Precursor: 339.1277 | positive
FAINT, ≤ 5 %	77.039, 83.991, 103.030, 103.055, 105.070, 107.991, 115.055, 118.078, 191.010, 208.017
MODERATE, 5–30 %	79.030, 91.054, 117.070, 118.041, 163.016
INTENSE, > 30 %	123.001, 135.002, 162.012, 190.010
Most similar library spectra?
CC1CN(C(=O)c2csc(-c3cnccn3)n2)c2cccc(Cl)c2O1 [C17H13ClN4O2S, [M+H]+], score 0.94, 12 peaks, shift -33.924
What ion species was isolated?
[M+H]+
What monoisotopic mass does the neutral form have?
338.1201
Determine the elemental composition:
C18H18N4OS
Annotated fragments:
162.012 C7H4N3S+; 118.078 C9H10+; 117.070 C9H9+; 115.055 C9H7+; 83.991 C3H2NS+; 79.030 C4H3N2+
Sum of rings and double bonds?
12
What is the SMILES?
CC(C)(C)c1ccc(NC(=O)c2csc(-c3cnccn3)n2)cc1
Instrument:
Bruker timsTOF Pro 2
Energy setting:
60 eV
Collision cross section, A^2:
188.7
